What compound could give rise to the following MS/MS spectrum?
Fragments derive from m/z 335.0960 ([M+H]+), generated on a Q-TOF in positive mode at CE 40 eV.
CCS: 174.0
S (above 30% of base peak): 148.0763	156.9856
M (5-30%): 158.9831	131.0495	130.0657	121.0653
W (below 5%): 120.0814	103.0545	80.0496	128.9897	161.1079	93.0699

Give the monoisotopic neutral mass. 334.0884
Molecular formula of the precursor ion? C17H17ClFN2O2+
What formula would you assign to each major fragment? 156.9856 C7H3ClFO+, 131.0495 C9H7O+, 121.0653 C8H9O+, 103.0545 C8H7+, 80.0496 C5H6N+
State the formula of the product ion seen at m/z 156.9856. C7H3ClFO+
Determine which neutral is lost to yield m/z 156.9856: C10H14N2O
Neutral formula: C17H16ClFN2O2
Sum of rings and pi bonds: 10
Structural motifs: amide, benzene ring, pyridine, aryl fluoride, aryl chloride
Structure, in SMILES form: n1cccc(C2OCCC2N(C)C(=O)c2ccc(F)cc2Cl)c1
